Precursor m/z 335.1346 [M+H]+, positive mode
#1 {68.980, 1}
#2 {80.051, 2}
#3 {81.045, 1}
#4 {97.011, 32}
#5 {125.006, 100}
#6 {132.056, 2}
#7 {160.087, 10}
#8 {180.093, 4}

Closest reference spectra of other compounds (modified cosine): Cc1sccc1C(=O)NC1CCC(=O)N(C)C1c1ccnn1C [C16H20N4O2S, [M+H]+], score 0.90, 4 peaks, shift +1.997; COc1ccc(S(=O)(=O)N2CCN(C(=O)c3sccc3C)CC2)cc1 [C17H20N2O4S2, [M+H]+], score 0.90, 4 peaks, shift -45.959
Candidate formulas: C14H24FN2O2PS (-2.1 ppm), C16H19FN4OS (+2.9 ppm), C17H28Cl2S (-4.7 ppm); 62 CHNOPSFCl formulas within 10 ppm
Based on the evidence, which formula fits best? C16H19FN4OS
Deduced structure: Cc1cscc1C(=O)N(C)CC1CC(F)CN1c1cccnn1
Which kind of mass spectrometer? Bruker timsTOF Pro 2
Energy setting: 60 eV
Collision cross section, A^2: 176.3
